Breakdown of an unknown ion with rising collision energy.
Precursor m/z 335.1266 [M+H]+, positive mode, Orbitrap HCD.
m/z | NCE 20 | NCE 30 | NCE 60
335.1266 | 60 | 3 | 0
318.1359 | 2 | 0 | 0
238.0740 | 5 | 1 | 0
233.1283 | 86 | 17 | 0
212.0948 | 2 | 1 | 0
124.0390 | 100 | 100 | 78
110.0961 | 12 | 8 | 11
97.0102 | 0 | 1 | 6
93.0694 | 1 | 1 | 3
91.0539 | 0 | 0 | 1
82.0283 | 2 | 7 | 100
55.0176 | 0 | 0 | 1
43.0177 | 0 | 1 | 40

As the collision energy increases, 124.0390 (C6H6NO2+) gives way to 82.0283 (C4H4NO+) as the dominant ion.
FRAGMENTS: 233.1283 C13H17N2O2+; 124.0390 C6H6NO2+; 110.0961 C7H12N+; 82.0283 C4H4NO+
FORMULA: C16H19ClN4O2
SMILES: C1CC2CC(n3cc(Cl)cn3)CC1N2C(=O)c1c(C)noc1C
